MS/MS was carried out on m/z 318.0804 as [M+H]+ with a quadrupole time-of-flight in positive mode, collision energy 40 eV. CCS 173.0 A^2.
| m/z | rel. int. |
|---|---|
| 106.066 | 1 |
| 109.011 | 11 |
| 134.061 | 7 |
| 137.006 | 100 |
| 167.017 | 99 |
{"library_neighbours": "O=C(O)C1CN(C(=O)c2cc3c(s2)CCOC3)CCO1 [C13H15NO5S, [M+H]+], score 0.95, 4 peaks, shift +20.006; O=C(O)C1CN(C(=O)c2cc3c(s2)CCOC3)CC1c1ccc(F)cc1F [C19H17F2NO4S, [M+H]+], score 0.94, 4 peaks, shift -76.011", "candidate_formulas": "C16H15NO4S (+3.0 ppm), C13H14ClF2N3O2 (-3.6 ppm), C13H13F2NO6 (+6.4 ppm), C10H15ClF3N3O3 (-7.2 ppm); 56 CHNOPSFCl formulas within 10 ppm", "formula": "C16H15NO4S", "fragments": "167.017 C8H7O2S+; 137.006 C7H5OS+; 134.061 C8H8NO+; 109.011 C6H5S+", "smiles": "O=C(O)Cc1ccccc1NC(=O)c1cc2c(s1)CCOC2"}
